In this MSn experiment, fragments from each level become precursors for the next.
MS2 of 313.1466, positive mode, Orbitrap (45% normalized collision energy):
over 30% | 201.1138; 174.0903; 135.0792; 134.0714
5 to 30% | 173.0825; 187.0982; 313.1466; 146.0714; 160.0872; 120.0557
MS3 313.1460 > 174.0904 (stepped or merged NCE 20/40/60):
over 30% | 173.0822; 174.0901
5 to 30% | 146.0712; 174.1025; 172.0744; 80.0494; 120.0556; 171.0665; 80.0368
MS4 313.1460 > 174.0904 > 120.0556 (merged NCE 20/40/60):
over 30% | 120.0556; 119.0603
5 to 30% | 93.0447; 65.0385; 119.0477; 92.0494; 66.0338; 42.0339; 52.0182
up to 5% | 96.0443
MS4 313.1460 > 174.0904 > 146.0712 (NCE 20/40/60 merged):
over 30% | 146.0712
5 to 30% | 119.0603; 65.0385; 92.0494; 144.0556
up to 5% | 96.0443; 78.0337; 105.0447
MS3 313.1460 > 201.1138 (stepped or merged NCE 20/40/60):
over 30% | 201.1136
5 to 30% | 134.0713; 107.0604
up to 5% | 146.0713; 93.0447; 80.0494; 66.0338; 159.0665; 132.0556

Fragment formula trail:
C17H18FN4O+ -(C6H5FO)-> C11H13N4+
Q: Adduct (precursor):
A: [M+H]+
Q: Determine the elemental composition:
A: C17H17FN4O
Q: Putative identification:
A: 2-cyclopropyl-N-[2-(4-fluorophenoxy)ethyl]pyrazolo[1,5-a]pyrazin-4-amine
Q: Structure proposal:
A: Fc1ccc(OCCNc2nccn3nc(C4CC4)cc23)cc1
